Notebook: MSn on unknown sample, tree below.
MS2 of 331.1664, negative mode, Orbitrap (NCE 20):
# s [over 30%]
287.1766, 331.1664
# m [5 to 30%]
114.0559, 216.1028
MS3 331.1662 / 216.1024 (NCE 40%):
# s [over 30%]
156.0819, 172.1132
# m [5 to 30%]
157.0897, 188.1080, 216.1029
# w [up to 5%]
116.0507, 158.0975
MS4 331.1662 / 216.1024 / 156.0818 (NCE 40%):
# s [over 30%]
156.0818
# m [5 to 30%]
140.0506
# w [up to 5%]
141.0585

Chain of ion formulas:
C18H23N2O4-, minus C5H9NO2 gives C13H14NO2-, minus C2H4O2 gives C11H10N-
adduct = [M-H]-
formula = C18H24N2O4
smiles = CC(C)(C)c1ccc(C(=O)NCC(=O)NC(C(=O)O)C2CC2)cc1
name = 2-{2-[(4-tert-butylphenyl)formamido]acetamido}-2-cyclopropylacetic acid
